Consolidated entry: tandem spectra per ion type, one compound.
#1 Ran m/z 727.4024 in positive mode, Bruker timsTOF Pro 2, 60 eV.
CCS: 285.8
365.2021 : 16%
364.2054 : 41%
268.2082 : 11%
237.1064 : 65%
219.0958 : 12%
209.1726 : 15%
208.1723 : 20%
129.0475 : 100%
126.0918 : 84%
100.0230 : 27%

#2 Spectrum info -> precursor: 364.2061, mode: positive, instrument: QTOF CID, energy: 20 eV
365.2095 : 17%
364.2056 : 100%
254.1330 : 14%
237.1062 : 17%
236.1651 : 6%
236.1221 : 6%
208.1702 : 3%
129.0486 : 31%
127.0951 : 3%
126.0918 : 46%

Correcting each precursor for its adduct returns 363.1976 from 727.4024 as [2M+H]+, 363.1988 from 364.2061 as [M+H]+.
1. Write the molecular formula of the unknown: C19H29N3O2S
2. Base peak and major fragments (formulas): from the [M+H]+ precursor, 254.1330 C12H20N3OS+, 237.1062 C12H17N2OS+, 236.1221 C12H18N3S+, 129.0486 C5H9N2S+, 126.0918 C7H12NO+
3. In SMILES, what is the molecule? CN(Cc1cscn1)C(=O)C1CCC(NC(=O)CC2CCCC2)CC1
4. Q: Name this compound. 4-(2-cyclopentylacetamido)-N-methyl-N-[(1,3-thiazol-4-yl)methyl]cyclohexane-1-carboxamide
